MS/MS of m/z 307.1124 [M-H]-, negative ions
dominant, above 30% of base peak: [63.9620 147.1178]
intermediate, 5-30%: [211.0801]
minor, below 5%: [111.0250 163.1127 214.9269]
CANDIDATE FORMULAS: C9H19F3N2O6 (+0.5 ppm), C15H20N2O3S (+0.7 ppm), C15H17F5O (-0.9 ppm), C13H22FO5P (+2.6 ppm), C9H21N6O2PS (+4.0 ppm); 20 CHNOPSFCl formulas within 5 ppm
FORMULA: C15H20N2O3S
PRECURSOR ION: C15H19N2O3S-
FRAGMENTS: 211.0801 C11H15O2S-; 147.1178 C11H15-; 63.9620 O2S-
SMILES: Cc1ccc(C(C)(C)C)cc1S(=O)(=O)Nc1cnoc1C
NAME: 5-tert-butyl-2-methyl-N-(5-methyl-1,2-oxazol-4-yl)benzene-1-sulfonamide
INSTRUMENT: Orbitrap ID-X
COLLISION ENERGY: 60% (normalized)
